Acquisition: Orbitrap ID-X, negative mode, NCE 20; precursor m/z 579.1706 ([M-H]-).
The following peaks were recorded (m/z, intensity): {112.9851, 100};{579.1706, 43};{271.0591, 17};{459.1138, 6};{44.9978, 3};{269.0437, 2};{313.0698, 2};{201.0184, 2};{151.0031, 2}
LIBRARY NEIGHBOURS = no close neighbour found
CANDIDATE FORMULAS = C17H29F4N8O8P (-0.6 ppm), C27H32O14 (-2.3 ppm), C33H24N8OS (-2.6 ppm), C26H39Cl2FN2O3S2 (+2.7 ppm), C19H34ClFN4O13 (-2.8 ppm); 379 CHNOPSFCl formulas within 5 ppm
FORMULA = C27H32O14
FRAGMENTS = 459.1138 C19H23O13-
RDBE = 12
CLASS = Flavonoid glycosides
SMILES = CC1OC(OCC2OC(Oc3cc(O)c4c(c3)OC(c3ccc(O)cc3)CC4=O)C(O)C(O)C2O)C(O)C(O)C1O
NAME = Naringenin-7-O-rutinoside
MAIN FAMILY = Rutaceae
